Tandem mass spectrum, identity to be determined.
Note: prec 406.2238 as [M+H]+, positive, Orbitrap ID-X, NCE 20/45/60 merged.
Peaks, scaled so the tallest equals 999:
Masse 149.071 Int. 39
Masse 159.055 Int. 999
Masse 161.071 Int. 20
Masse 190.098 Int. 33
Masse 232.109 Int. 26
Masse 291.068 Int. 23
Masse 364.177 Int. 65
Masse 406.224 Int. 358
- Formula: C23H27N5O2
- Which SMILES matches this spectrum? Cc1nc2ccc(C(=O)N3CCC4(CC3)CC(=O)c3c(cnn3C(C)C)C4)cc2[nH]1
